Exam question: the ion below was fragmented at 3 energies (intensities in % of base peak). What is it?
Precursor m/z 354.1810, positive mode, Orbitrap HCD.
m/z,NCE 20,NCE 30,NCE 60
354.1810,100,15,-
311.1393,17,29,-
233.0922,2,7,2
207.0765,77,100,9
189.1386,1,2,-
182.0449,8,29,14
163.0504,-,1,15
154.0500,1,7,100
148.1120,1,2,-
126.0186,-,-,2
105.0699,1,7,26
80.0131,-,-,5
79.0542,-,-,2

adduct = [M+H]+
fragments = 311.1393 C18H19N2O3+, 207.0765 C10H11N2O3+, 163.0504 C8H7N2O2+, 105.0699 C8H9+
formula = C20H23N3O3
smiles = O=C(c1ccc2c(n1)OCCO2)N1CCN(CCc2ccccc2)CC1
